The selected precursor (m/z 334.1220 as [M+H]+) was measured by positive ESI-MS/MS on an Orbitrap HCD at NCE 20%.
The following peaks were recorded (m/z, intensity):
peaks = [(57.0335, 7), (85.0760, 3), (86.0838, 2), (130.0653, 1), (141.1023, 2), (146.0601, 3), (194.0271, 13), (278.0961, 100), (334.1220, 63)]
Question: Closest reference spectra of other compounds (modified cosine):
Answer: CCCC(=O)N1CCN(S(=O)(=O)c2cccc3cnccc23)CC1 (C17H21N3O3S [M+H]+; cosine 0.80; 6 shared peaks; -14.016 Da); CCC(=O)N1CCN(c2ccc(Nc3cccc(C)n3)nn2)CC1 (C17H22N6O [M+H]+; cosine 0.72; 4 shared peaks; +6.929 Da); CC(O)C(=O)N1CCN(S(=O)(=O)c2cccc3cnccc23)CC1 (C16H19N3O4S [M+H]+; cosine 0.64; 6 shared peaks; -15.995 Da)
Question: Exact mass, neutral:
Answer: 333.1147
Question: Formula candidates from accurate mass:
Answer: C16H19N3O3S (0.0 ppm), C14H21FNO5P (+1.8 ppm), C13H23ClF3NOS (+1.9 ppm), C16H17ClFN5 (-2.8 ppm); 35 CHNOPSFCl formulas within 5 ppm
Question: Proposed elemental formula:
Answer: C16H19N3O3S
Question: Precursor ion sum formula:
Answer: C16H20N3O3S+
Question: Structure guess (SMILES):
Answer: CCC(=O)N1CCN(S(=O)(=O)c2cccc3cnccc23)CC1
